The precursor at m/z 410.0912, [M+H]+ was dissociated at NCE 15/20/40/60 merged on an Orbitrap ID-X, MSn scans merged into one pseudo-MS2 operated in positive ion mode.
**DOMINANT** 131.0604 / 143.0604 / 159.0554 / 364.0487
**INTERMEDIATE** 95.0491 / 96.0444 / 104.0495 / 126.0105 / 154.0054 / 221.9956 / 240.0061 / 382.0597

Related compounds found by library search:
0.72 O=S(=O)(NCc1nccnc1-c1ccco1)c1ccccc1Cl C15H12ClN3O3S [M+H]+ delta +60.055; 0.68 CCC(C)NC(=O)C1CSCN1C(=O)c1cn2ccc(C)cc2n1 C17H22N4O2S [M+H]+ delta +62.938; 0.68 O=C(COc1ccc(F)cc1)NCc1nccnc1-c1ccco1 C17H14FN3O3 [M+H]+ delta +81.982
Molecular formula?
C21H16ClN3O4
MS2 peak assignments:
364.0487 C19H11ClN3O3+, 131.0604 C8H7N2+, 104.0495 C7H6N+
Degree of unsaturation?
15
Identify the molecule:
Cdc7-IN-1
What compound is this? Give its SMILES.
CCOC(=O)c1c(Nc2ccccc2Cl)oc(C=C2C=Nc3ncccc32)c1O
